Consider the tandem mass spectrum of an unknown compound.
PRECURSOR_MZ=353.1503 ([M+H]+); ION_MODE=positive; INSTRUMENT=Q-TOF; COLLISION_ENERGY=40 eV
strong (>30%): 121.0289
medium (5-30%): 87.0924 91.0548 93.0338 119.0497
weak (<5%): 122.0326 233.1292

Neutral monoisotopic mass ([M+H]+): 353.1503 - 1.0073 = 352.1430 Da
Got 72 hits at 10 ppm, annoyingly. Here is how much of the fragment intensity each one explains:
C13H20N8O2S +0.1 ppm, 100%
C17H21FN2O5 -1.2 ppm, 100%
C20H20N2O4 +2.0 ppm, 100%
C10H18F2N8O4 +3.2 ppm, 100%
Fragment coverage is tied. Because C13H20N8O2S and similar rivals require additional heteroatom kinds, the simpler C20H20N2O4 is chosen (+2.0 ppm; RDBE 12).
The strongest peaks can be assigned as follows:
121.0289 C7H5O2+, loss of C13H16N2O2
119.0497 C8H7O+, loss of C12H14N2O3
93.0338 C6H5O+, loss of C14H16N2O3
91.0548 C7H7+, loss of C13H14N2O4; benzyl/tropylium
87.0924 C4H11N2+, loss of C16H10O4
Give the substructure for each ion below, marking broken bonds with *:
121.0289 *C(=O)c1ccc(O)cc1
119.0497 *C1COc2ccccc21
93.0338 *c1ccc(O)cc1
87.0924 *N1CCN(*)CC1
Assigned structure O=C(c1ccc(O)cc1)N1CCN(C(=O)C2COc3ccccc32)CC1; molecular formula C20H20N2O4.
